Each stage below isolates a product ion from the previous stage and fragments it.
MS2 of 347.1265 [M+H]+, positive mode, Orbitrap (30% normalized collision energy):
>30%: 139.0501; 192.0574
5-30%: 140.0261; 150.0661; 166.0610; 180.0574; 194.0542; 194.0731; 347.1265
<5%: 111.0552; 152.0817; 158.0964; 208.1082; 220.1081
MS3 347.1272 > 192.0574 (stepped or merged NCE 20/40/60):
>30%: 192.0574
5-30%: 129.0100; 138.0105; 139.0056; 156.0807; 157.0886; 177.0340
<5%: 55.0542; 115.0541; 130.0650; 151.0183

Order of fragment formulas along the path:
C17H20ClN4O2+ -(C6H9N3O2)-> C11H11ClN+
{"formula": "C17H19ClN4O2", "smiles": "COc1nccc(C(=O)NCC2CCN(c3ccc(Cl)cc3)C2)n1"}
